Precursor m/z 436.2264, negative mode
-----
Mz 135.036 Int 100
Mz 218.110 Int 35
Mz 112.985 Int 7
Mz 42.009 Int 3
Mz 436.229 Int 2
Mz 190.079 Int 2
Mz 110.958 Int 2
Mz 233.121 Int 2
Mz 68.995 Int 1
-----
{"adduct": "[M-H]-", "candidate_formulas": "C23H28FN7O (-0.6 ppm), C28H30F3N (+1.5 ppm), C25H32ClN5 (-2.2 ppm), C19H37Cl2N5O2 (+2.8 ppm), C18H36F4NO4P (+4.3 ppm); 47 CHNOPSFCl formulas within 5 ppm", "formula": "C23H28FN7O", "smiles": "CC(C)(C)c1ccc(NC(=O)N2CCN(Cc3nnnn3-c3ccc(F)cc3)CC2)cc1", "instrument": "Orbitrap ID-X", "collision_energy": "NCE 30%"}
